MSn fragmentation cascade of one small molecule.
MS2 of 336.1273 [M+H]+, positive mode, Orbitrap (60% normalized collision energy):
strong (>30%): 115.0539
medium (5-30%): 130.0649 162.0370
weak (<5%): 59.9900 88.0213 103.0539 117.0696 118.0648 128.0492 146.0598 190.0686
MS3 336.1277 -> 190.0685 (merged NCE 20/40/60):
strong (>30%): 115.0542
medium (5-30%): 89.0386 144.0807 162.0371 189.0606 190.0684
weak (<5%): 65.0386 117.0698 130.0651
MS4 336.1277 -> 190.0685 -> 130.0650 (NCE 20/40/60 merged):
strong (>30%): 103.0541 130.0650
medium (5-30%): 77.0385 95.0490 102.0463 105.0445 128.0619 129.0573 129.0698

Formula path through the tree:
C18H18N5S+ -(C7H6N4)-> C11H12NS+ -(C2H4S)-> C9H8N+
Formula: C18H17N5S
Smiles: C(#Cc1ccccc1)CNCCSc1nnnn1-c1ccccc1
